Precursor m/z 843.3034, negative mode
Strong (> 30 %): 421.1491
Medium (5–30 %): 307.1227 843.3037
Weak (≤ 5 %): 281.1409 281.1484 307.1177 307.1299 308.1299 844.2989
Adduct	[2M-H]-
Formula	C18H26N6O2S2
Smiles	Cc1csc(NC(=O)NCC2CCCC(CNC(=O)Nc3nc(C)cs3)C2)n1
Instrument	Bruker timsTOF Pro 2
Collision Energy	20 eV
Ccs	275.2
